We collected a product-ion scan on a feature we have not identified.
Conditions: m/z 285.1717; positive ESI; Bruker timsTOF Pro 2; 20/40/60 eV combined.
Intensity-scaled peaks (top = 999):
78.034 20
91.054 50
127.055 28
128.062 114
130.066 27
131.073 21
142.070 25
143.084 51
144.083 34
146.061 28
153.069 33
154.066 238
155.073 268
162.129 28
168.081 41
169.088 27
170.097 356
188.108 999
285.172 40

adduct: [M+H]+
neutral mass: 284.1637
precursor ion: C16H21N4O+
fragments: 188.108 C12H14NO+; 170.097 C12H12N+; 155.073 C11H9N+; 154.066 C11H8N+; 128.062 C10H8+
formula: C16H20N4O
rdbe: 9
groups: amide; aniline nitrogen; benzene ring; pyrrolidine; pyrazole
smiles: Cc1ccc(N2CCCC2)c(C(=O)Nc2cc(C)n[nH]2)c1
